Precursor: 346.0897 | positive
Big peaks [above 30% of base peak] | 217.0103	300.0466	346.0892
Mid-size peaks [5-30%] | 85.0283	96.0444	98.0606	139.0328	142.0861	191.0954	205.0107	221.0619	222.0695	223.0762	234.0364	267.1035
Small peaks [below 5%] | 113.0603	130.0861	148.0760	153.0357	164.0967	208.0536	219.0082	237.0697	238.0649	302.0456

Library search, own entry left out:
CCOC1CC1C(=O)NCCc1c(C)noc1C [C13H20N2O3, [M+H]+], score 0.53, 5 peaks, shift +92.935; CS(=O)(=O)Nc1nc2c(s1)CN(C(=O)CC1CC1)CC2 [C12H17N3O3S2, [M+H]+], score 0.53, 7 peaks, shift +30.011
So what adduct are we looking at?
[M+H]+
Which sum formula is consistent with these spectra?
C13H19N3O4S2
Assigned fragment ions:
300.0466 C11H14N3O3S2+, 217.0103 C7H9N2O2S2+, 205.0107 C6H9N2O2S2+, 142.0861 C7H12NO2+, 139.0328 C6H7N2S+
Canonical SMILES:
CCOC1CC1C(=O)N1CCc2nc(NS(C)(=O)=O)sc2C1
Title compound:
N-[5-(2-ethoxycyclopropanecarbonyl)-4H,5H,6H,7H-[1,3]thiazolo[5,4-c]pyridin-2-yl]methanesulfonamide
Which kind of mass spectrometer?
Bruker timsTOF Pro 2
CE:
20 eV
Collision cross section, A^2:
186.0
